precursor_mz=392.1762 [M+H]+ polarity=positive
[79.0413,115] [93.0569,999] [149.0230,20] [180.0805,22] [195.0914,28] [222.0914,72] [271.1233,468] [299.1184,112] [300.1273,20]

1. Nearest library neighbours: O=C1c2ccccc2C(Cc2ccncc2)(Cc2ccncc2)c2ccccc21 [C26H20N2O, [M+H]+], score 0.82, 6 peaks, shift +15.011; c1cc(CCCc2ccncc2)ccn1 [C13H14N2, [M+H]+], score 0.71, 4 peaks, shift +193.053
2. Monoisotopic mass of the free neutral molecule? 391.1685
3. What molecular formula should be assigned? C26H21N3O
4. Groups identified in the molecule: lactam; benzene ring; pyridine
5. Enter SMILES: O=C1N(c2ccccc2)c2ccccc2C1(Cc1ccncc1)Cc1ccncc1
6. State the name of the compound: Linopirdine
7. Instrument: Orbitrap ID-X
8. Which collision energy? NCE 60
